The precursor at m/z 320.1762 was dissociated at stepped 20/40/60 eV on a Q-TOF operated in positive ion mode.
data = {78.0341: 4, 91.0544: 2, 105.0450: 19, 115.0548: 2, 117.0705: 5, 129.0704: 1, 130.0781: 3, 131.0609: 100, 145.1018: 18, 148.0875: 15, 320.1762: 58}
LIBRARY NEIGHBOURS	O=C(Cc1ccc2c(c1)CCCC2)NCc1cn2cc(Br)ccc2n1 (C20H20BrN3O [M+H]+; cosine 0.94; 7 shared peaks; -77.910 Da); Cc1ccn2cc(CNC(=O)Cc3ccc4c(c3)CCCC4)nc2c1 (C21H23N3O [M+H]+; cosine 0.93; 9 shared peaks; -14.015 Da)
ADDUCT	[M+H]+
FORMULA	C20H21N3O
PRECURSOR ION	C20H22N3O+
FRAGMENTS	148.0875 C8H10N3+; 145.1018 C11H13+; 131.0609 C8H7N2+; 117.0705 C9H9+
SMILES	O=C(Cc1ccc2c(c1)CCCC2)NCc1cn2ccccc2n1
